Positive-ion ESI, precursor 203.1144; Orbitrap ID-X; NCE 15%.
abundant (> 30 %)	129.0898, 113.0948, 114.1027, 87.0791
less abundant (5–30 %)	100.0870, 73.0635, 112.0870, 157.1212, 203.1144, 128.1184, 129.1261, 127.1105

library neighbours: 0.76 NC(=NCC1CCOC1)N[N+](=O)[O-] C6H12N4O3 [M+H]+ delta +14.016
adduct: [M]+
formula: C7H15N4O3+
name: (+)-Dinotefuran
smiles: CN=C(NCC1CCOC1)N[N+](=O)O
